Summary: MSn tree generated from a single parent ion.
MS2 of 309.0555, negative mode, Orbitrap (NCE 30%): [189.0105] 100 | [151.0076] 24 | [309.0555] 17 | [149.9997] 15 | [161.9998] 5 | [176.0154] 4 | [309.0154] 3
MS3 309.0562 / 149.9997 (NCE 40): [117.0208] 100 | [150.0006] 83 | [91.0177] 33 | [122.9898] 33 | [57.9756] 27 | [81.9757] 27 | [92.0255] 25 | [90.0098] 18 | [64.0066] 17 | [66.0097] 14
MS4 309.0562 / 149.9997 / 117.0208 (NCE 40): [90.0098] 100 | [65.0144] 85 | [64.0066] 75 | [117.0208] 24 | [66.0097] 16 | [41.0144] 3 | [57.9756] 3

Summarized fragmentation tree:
C14H9N6OS-, minus C9H7N2O gives C5H2N4S-, minus HS gives C5HN4-
Adduct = [M-H]-
Formula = C14H10N6OS
Smiles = c1ccc(-c2nnc(CSc3ncnc4nc[nH]c34)o2)cc1
Name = 6-{[(5-phenyl-1,3,4-oxadiazol-2-yl)methyl]sulfanyl}-9H-purine
